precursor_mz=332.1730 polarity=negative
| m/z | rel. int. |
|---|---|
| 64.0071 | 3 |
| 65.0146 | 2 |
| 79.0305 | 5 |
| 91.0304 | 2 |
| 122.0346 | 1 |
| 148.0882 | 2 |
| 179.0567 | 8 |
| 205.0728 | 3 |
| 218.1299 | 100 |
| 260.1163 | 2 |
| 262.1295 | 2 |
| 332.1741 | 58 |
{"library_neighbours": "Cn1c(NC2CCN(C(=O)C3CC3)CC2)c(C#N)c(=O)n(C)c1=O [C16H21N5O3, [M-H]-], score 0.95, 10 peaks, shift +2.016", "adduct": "[M-H]-", "candidate_formulas": "C16H23N5O3 (+0.6 ppm), C16H23F4N3 (-7.6 ppm), C16H28FNO3S (+8.7 ppm); 21 CHNOPSFCl formulas within 10 ppm", "formula": "C16H23N5O3", "fragments": "179.0567 C7H7N4O2-", "smiles": "CC(C)C(=O)N1CCC(Nc2c(C#N)c(=O)n(C)c(=O)n2C)CC1", "instrument": "Bruker timsTOF Pro 2", "collision_energy": "40 eV", "ccs": "184.9"}
